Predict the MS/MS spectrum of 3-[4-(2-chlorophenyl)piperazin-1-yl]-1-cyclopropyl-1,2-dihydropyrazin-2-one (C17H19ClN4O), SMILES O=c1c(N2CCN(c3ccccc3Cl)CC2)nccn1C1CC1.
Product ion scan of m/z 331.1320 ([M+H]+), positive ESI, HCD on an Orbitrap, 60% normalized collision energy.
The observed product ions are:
strong (>30%): 109.063 119.073 137.058 138.066 154.041 178.097
medium (5-30%): 118.065 136.050
